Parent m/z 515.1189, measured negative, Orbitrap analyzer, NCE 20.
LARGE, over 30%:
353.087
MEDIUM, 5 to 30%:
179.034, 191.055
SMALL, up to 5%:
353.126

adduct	[M-H]-
neutral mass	516.1268
precursor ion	C25H23O12-
neutral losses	C9H6O3 (a caffeoyl unit) to 353.087
diagnostic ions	191.055 = quinate, 179.034 = caffeate
formula	C25H24O12
rdbe	14
np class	Shikimates and Phenylpropanoids / Phenylpropanoids (C6-C3)
groups	carboxylic acid; ester; phenol; alcohol; benzene ring
smiles	O=C(C=Cc1ccc(O)c(O)c1)OC1CC(O)(C(=O)O)CC(OC(=O)C=Cc2ccc(O)c(O)c2)C1O
name	Dicaffeoylquinic acid
